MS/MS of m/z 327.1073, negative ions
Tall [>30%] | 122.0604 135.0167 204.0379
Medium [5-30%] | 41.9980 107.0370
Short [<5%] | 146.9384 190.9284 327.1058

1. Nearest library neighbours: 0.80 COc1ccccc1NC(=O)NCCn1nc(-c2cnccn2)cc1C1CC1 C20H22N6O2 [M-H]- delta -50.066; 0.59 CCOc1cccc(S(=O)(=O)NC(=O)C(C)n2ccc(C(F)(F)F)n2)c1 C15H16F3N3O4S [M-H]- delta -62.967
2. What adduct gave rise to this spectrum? [M-H]-
3. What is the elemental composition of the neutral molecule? C14H15F3N4O2
4. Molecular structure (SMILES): C(CNC(=O)Nc1cccc(OC)c1)n1ccc(C(F)(F)F)n1
5. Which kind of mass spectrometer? Orbitrap ID-X
6. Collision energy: 20% (normalized)
